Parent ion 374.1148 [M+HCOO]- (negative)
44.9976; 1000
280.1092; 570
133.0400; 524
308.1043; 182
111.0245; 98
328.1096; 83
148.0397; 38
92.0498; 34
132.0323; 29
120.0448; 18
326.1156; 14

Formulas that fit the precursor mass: C9H20FN5O5S (-1.0 ppm), C14H20ClF4NO (-1.1 ppm), C17H16FN3O3 (-3.0 ppm), C8H18F2N7O3P (-3.3 ppm); 28 CHNOPSFCl formulas within 5 ppm
What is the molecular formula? C17H16FN3O3
Structural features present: amide, benzene ring, furan, pyrazole, aryl fluoride
SMILES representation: O=C(COc1ccccc1F)NCCn1cc(-c2ccoc2)cn1
Instrument: Orbitrap ID-X
Which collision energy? stepped or merged NCE 15/20/60
